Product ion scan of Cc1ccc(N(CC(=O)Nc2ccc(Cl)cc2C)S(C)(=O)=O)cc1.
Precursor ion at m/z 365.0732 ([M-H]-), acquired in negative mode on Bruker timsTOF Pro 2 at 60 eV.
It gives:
over 30%:
140.0274 [C7H7ClN-]
5 to 30%:
63.9622 [O2S-] 78.9859 [CH3O2S-] 105.0582 [C7H7N-] 106.0656 [C7H8N-]
up to 5%:
130.0652 [C9H8N-] 163.0192 184.0437 [C8H10NO2S-]
CCS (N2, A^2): 188.2
